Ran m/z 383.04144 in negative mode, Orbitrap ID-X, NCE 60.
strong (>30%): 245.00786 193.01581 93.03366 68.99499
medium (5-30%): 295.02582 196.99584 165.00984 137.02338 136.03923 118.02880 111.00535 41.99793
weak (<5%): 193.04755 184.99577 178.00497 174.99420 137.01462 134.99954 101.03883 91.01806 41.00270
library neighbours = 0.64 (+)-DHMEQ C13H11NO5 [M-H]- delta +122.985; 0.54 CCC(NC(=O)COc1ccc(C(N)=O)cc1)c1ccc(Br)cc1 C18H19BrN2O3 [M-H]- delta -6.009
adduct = [M-H]-
candidate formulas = C17H12ClF3N2O3 (-0.4 ppm), C13H11ClF2N8S (+0.8 ppm), C14H17N4O3PS2 (+1.9 ppm); 112 CHNOPSFCl formulas within 5 ppm
formula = C17H12ClF3N2O3
diagnostic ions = 41.99793 = cyanate
smiles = FC(F)(F)C1(O)CC(c2ccc(Cl)cc2)=NN1C(=O)c1ccccc1O
